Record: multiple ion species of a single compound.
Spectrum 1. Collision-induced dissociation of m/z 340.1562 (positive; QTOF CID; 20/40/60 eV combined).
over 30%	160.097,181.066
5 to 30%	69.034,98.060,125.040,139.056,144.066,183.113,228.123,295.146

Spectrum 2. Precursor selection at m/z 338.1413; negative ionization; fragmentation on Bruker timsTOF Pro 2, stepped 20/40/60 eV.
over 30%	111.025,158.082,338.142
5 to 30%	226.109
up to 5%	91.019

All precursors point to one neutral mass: 339.1489 from 340.1562 as [M+H]+; 339.1486 from 338.1413 as [M-H]-.
FORMULA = C17H22FNO5
FRAGMENTS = from the [M+H]+ precursor, 228.123 C11H18NO4+; 181.066 C10H10FO2+; 160.097 C7H14NO3+; 125.040 C7H6FO+; 98.060 C5H8NO+
SMILES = O=C(O)CN(C(=O)CCCOc1ccccc1F)C1CCOCC1
